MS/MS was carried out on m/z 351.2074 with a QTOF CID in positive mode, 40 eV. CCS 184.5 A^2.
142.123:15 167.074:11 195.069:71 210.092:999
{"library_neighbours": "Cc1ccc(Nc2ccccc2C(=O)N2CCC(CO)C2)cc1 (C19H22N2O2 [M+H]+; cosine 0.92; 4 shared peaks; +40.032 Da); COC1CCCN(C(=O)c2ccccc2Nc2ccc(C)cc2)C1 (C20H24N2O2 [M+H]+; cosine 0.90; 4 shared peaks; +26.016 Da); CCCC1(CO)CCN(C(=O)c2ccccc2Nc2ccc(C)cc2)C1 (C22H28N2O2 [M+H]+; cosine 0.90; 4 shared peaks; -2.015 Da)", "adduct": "[M+H]+", "formula": "C22H26N2O2", "fragments": "210.092 C14H12NO+; 195.069 C13H9NO+", "groups": "amide; aniline nitrogen; benzene ring; pyrrolidine", "smiles": "c1(C)ccc(Nc2ccccc2C(=O)N2CCC3(CCCOC3)C2)cc1"}
